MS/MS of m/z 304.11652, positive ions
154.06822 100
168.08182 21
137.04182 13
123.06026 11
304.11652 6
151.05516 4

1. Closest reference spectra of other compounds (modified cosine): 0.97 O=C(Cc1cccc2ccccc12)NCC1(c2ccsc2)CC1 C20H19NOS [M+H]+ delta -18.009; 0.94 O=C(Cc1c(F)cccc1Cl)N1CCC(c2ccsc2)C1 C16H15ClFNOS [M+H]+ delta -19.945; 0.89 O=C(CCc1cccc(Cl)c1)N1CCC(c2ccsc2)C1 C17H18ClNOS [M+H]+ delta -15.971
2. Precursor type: [M+H]+
3. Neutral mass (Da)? 303.1093
4. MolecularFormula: C17H18FNOS
5. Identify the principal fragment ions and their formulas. 168.08182 C9H11FNO+, 154.06822 C8H12NS+, 137.04182 C8H9S+
6. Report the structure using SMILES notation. O=C(CCc1ccccc1F)NCC1(c2ccsc2)CC1
7. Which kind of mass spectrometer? Orbitrap ID-X
8. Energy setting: NCE 20%
